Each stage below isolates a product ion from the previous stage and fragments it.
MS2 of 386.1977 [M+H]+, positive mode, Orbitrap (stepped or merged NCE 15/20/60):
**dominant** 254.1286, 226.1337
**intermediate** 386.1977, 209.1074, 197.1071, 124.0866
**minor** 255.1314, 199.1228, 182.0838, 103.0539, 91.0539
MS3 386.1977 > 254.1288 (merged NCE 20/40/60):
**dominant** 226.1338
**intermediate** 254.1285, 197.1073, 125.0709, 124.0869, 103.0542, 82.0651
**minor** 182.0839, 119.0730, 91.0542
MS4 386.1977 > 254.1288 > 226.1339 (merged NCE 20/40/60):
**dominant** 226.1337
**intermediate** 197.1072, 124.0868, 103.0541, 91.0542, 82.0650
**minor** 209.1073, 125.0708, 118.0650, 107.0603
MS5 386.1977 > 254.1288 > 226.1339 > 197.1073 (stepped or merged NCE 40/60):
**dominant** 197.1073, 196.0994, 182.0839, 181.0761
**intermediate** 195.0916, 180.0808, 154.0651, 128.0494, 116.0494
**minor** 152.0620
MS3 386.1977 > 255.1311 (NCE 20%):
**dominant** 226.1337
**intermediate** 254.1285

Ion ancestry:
C23H24N5O+ -(C8H8N2)-> C15H16N3O+ -(CO)-> C14H16N3+ -(CH3N)-> C13H13N2+
Q: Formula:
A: C23H23N5O
Q: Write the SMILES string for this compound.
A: Cc1cc(C)nc(NC(Cc2ccccc2)C(=O)Nc2cccc3[nH]ccc23)n1
